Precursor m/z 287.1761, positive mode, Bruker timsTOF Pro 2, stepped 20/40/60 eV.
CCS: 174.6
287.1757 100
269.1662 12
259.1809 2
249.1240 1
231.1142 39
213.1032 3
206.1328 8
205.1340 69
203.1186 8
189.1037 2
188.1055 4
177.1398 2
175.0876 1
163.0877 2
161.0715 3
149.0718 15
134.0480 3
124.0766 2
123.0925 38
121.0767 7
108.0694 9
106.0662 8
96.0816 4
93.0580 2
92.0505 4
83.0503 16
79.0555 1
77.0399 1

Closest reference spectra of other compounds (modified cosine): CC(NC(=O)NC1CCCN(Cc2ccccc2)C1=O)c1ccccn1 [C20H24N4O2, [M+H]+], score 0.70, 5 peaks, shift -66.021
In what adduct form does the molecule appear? [M+H]+
Molecular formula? C17H22N2O2
What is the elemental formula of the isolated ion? C17H23N2O2+
Q: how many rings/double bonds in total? 8
Give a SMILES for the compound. CC1CC1C(=O)Nc1cccc(N(C)C(=O)C2CC2C)c1
